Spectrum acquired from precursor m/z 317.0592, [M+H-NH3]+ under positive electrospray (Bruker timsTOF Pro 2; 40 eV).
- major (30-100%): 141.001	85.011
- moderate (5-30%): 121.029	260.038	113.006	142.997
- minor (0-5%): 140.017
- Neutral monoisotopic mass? 333.0783
- Formula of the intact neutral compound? C15H15N3O4S
- Can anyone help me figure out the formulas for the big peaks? 260.038 C13H10NO3S+, 141.001 C6H5O2S+, 85.011 C4H5S+
- Annotated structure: CSc1ccc(C(=O)Nc2ccc(C(=O)NCC(N)=O)cc2)o1
